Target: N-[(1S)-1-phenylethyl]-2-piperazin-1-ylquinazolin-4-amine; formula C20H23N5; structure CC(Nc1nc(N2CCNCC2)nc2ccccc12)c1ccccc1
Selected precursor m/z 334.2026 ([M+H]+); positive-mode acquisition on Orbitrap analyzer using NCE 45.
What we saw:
# tall (> 30 %)
105.0700 [C8H9+]; 161.0824; 187.0982 [C10H11N4+]; 230.1407 [C12H16N5+]
# medium (5–30 %)
70.0652 [C4H8N+]; 334.2034 [C20H24N5+]
# short (≤ 5 %)
185.0827 [C10H9N4+]; 213.1142 [C12H13N4+]
